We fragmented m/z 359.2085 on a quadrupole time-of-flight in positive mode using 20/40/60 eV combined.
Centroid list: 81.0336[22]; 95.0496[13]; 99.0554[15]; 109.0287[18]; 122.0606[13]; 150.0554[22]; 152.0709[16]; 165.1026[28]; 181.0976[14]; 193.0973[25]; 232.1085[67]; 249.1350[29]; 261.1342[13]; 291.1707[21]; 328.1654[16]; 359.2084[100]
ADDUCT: [M+H]+
FORMULA: C19H26N4O3
SMILES: CN1CCN(C(=O)c2ccc(Cn3cccn3)o2)CCC12CCOCC2
NAME: 7-methyl-10-{5-[(1H-pyrazol-1-yl)methyl]furan-2-carbonyl}-3-oxa-7,10-diazaspiro[5.6]dodecane
